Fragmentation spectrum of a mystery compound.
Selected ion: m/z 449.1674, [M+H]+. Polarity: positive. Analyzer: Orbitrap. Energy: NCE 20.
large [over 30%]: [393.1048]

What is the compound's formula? C21H28N4O3S2. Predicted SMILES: CC(C)(C)n1nc2c(c1NC(=O)c1ccc(S(=O)(=O)N3CCCCC3)cc1)CSC2.
